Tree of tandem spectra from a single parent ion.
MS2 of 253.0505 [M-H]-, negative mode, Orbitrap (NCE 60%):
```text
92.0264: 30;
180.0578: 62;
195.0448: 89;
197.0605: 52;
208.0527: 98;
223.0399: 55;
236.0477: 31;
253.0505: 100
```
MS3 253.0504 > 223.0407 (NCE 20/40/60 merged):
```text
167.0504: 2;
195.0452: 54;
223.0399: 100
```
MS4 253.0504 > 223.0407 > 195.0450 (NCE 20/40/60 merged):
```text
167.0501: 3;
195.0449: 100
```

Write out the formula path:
C15H9O4- -(CH2O)-> C14H7O3- -(CO)-> C13H7O2-
{"formula": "C15H10O4", "np_class": "Shikimates and Phenylpropanoids > Flavonoids > Flavonols", "smiles": "c1ccc(-c2oc3cc(O)ccc3c(=O)c2O)cc1", "name": "3,7-dihydroxyflavone", "reported_from": "Zuccagnia punctata"}
